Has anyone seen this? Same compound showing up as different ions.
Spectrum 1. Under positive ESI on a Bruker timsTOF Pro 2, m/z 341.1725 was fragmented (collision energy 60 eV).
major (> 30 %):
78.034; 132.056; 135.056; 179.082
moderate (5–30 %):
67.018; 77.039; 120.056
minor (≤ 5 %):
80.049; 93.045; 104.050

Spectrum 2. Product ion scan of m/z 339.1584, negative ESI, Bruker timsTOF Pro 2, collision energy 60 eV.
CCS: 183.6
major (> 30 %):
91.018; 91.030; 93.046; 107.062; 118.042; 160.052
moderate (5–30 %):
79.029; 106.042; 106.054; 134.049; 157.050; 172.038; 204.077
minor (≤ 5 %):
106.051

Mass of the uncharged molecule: 340.1652 from 341.1725 as [M+H]+, 340.1657 from 339.1584 as [M-H]-.
1. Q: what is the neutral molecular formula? C17H20N6O2
2. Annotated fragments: from the [M-H]- precursor, 160.052 C8H6N3O-, 118.042 C6H4N3-, 107.062 C6H7N2-, 93.046 C5H5N2-, 91.030 C5H3N2-
3. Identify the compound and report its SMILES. CC1Cc2c(C(=O)N(C)Cc3nnc4ccccn34)n[nH]c2C(C)O1
